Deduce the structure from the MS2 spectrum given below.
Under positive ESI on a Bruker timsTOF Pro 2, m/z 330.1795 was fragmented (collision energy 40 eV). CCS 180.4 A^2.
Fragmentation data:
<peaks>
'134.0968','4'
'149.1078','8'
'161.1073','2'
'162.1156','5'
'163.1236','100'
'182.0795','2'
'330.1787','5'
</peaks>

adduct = [M+H]+
formula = C16H22F3N3O
smiles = C1CCN(c2ccc(CN3CCC(O)(C(F)(F)F)CC3)cn2)C1
